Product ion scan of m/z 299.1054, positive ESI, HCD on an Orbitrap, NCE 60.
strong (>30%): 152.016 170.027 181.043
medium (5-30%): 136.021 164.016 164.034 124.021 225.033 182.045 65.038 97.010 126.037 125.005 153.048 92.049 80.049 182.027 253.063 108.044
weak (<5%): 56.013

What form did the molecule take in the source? [M+H]+. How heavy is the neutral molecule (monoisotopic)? 298.0987. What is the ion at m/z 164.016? C8H6NOS+. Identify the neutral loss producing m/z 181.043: C5H10O3. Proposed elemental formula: C13H18N2O4S. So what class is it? Organoheterocyclic compounds > Thiophenes. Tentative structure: CCOC(=O)c1c(N)sc2c1CCN(C(=O)OCC)C2.
